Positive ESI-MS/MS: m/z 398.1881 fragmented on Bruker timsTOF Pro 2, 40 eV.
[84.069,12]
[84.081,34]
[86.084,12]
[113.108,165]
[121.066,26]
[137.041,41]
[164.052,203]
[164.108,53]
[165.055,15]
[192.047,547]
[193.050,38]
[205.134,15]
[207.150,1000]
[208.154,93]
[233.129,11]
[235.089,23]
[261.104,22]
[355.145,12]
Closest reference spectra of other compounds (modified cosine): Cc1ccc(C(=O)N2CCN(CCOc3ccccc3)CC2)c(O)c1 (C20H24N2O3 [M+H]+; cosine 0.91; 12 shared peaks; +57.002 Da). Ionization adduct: [M+H]+. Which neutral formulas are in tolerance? C22H24FN3O3 (+1.6 ppm), C14H28F5N3O2S (-3.6 ppm), C16H29ClFN3O5 (+7.2 ppm), C13H28ClN7O5 (-8.1 ppm); 85 CHNOPSFCl formulas within 10 ppm. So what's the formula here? C22H24FN3O3. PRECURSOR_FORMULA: C22H25FN3O3+. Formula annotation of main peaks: 192.047 C10H7FNO2+, 164.052 C9H7FNO+, 113.108 C6H13N2+. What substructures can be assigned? amide, methoxy, tertiary amine, benzene ring, indole, piperazine, aryl fluoride. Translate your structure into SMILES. COc1ccc(F)c2[nH]c(C(=O)N3CCN(CCOc4ccccc4)CC3)cc12. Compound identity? 7-fluoro-4-methoxy-2-[4-(2-phenoxyethyl)piperazine-1-carbonyl]-1H-indole.
